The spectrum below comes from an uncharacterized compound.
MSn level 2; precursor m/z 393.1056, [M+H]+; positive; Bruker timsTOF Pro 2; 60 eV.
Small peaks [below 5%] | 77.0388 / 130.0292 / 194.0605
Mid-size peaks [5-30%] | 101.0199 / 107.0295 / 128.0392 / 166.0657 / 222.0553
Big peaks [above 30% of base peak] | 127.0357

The [M+H]+ assignment implies a neutral mass of 393.1056 - 1.0073 = 392.0983 Da.
Accurate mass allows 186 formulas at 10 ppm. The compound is C22H14F2N2O3 (+2.7 ppm, 16 rings plus double bonds).
Candidate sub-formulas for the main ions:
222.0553 C14H8NO2+, loss of C8H7F2NO
127.0357 C7H5F2+, loss of C15H10N2O3
107.0295 C7H4F+, loss of C15H11FN2O3
Bond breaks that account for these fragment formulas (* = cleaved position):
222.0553 *c1cccc(N2C(=O)c3ccccc3C2=O)c1
127.0357 *Cc1cc(F)ccc1F
Output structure O=C(NCc1cc(F)ccc1F)c1cccc(N2C(=O)c3ccccc3C2=O)c1, formula C22H14F2N2O3.
